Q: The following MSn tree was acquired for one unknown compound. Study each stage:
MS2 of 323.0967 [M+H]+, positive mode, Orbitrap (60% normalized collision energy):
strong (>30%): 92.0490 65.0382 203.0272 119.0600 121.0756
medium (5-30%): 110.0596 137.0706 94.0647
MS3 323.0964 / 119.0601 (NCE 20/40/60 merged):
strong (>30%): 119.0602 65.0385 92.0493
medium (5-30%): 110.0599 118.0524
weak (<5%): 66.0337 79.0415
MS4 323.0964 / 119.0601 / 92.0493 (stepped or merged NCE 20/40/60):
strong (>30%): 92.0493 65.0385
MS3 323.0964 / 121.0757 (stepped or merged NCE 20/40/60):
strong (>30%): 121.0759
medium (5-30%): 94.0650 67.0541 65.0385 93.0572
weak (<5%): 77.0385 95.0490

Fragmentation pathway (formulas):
C17H15N4OS+, minus C10H8N2OS gives C7H7N2+, minus CHN gives C6H6N+
C17H15N4OS+, minus C10H6N2OS gives C7H9N2+
- What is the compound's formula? C17H14N4OS
- Tentative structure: O=C(Nc1nc(-c2ccccc2)cs1)c1cc(C2CC2)ncn1
